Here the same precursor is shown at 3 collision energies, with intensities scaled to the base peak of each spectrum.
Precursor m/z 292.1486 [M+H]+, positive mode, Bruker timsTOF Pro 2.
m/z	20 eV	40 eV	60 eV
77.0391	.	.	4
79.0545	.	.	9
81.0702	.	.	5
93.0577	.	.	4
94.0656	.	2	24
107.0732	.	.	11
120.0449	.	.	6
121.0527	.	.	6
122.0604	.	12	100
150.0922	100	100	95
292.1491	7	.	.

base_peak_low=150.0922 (C9H12NO+); base_peak_high=122.0604 (C7H8NO+)
1. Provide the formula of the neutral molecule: C15H21N3OS
2. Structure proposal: CCc1nc(NC(=O)c2cc(C)n(CC)c2C)sc1C
